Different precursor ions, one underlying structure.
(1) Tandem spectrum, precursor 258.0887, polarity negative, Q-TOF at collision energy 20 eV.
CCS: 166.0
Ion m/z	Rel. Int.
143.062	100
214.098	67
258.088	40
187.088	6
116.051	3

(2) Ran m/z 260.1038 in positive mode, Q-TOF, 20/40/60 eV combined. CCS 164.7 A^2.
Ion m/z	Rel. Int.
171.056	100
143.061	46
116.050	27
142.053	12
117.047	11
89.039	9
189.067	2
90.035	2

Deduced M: 259.0960 from 258.0887 as [M-H]-; 259.0965 from 260.1038 as [M+H]+.
Empirical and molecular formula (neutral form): C13H13N3O3. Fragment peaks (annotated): from the [M-H]- precursor, 214.098 C12H12N3O-, 143.062 C9H7N2-. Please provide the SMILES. CC(NC(=O)c1cccc(-n2cccn2)c1)C(=O)O. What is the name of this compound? (2R)-2-{[3-(1H-pyrazol-1-yl)phenyl]formamido}propanoic acid.
